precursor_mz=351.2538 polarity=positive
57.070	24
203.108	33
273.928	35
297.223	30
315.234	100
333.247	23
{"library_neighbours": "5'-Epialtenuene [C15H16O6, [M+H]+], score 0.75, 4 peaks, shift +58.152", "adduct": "[M+H-H2O]+", "formula": "C21H36O5", "fragments": "315.234 C21H31O2+; 297.223 C21H29O+; 203.108 C13H15O2+; 57.070 C4H9+", "diagnostic_ions": "57.070 = butyl cation", "name": "Carboprost", "smiles": "CCCCCC(C)(O)C=CC1C(O)CC(O)C1CC=CCCCC(=O)O", "instrument": "Orbitrap ID-X", "collision_energy": "NCE 20"}
